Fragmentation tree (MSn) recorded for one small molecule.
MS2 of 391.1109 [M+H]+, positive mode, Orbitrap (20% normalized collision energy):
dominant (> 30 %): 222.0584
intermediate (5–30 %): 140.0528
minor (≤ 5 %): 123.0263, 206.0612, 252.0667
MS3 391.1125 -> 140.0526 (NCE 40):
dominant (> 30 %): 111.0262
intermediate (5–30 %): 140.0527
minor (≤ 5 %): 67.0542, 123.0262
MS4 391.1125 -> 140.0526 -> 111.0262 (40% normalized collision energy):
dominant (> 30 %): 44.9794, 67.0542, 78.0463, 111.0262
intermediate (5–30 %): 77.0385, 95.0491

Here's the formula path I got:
C19H20FN2O4S+ -(C12H10FNO4)-> C7H10NS+ -(CH3N)-> C6H7S+
Q: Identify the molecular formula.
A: C19H19FN2O4S
Q: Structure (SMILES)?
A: O=C(CCC(=O)N1CCc2sccc2C1)NC(C(=O)O)c1ccccc1F
